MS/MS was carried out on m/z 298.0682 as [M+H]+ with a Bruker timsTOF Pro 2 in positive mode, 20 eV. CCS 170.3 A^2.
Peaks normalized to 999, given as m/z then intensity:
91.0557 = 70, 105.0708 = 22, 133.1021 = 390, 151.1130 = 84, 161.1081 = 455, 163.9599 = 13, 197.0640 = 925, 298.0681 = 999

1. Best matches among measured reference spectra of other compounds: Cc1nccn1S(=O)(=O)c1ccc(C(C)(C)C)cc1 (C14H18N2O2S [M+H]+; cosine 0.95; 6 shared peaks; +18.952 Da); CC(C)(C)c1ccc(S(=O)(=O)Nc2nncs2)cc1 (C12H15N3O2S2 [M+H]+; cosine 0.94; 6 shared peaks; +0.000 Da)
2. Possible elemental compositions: C10H9F2N7S (+0.3 ppm), C12H15N3O2S2 (+1.2 ppm), C9H16NO8P (-1.4 ppm), C10H14F3N3S2 (+9.4 ppm); 52 CHNOPSFCl formulas within 10 ppm
3. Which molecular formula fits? C12H15N3O2S2
4. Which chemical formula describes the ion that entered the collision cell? C12H16N3O2S2+
5. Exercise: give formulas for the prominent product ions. 197.0640 C10H13O2S+; 133.1021 C10H13+; 91.0557 C7H7+
6. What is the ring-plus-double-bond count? 7
7. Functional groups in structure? sulfonamide, benzene ring
8. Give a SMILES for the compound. CC(C)Cc1ccc(S(=O)(=O)Nc2nncs2)cc1
